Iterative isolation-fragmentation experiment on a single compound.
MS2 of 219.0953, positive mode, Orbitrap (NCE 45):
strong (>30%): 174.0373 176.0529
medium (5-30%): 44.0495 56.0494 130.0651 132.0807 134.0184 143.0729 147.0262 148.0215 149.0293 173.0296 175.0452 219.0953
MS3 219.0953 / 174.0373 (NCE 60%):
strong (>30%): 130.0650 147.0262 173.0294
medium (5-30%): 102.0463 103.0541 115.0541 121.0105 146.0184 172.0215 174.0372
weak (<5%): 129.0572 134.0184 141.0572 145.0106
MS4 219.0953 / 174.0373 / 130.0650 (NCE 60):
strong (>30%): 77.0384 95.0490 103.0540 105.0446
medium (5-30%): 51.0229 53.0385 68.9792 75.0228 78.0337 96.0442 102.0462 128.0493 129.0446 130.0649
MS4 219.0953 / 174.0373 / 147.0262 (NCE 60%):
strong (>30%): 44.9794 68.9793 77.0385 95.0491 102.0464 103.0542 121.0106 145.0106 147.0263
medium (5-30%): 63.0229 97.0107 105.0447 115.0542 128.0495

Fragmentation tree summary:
C12H15N2S+, minus C2H7N gives C10H8NS+, minus CS gives C9H8N+
C12H15N2S+, minus C2H7N gives C10H8NS+, minus CHN gives C9H7S+
Q: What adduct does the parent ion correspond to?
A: [M+H]+
Q: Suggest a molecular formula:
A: C12H14N2S
Q: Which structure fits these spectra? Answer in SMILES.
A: c1cc(N2CCNCC2)c2ccsc2c1
